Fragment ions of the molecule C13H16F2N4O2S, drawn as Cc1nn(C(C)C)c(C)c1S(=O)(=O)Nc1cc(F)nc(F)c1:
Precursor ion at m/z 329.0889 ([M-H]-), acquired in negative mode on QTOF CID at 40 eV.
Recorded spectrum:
peak_list:
  287.042: 100  # C10H9F2N4O2S-
  128.019: 84
  129.027: 50  # C5H3F2N2-
  329.088: 30  # C13H15F2N4O2S-
  191.980: 12  # C5H2F2N2O2S-
  299.042: 7  # C11H9F2N4O2S-
  95.061: 7  # C5H7N2-
  158.015: 4
  127.011: 4  # C5HF2N2-
  222.073: 3
  223.079: 3
  157.007: 3  # C5H5N2O2S-
CCS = 180.7
